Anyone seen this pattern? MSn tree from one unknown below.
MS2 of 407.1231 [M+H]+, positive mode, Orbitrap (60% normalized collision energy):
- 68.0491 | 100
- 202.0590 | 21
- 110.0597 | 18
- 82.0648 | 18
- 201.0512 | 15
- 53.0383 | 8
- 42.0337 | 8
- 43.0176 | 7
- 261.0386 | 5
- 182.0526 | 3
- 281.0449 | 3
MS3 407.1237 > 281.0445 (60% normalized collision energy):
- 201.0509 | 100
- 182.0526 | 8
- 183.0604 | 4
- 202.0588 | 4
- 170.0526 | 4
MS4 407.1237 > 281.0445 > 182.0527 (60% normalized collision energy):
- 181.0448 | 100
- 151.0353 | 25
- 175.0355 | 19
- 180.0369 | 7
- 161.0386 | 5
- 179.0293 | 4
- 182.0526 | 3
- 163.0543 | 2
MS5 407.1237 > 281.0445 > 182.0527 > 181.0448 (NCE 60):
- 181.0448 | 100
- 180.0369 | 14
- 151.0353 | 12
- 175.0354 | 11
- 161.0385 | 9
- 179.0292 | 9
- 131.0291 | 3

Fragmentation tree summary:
C20H21F2N2O3S+ -(C6H10N2O)-> C14H11F2O2S+ -(CH4FO2S)-> C13H7F+ -(H)-> C13H6F+
Question: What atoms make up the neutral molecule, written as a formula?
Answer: C20H20F2N2O3S
Question: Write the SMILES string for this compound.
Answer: Cc1noc(C)c1CNC(c1cccc(S(C)(=O)=O)c1)c1cc(F)ccc1F
